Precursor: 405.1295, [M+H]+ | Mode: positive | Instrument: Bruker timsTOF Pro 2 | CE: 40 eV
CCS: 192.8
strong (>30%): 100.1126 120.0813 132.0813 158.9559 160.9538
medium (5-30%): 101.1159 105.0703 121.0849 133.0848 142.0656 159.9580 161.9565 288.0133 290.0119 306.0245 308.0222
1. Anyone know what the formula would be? C19H25BrN4O
2. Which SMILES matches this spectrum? C1CN(C(CNC(=O)Cn2cc(Br)cn2)c2ccccc2)CCC1C
3. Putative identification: 2-(4-bromo-1H-pyrazol-1-yl)-N-[2-(4-methylpiperidin-1-yl)-2-phenylethyl]acetamide
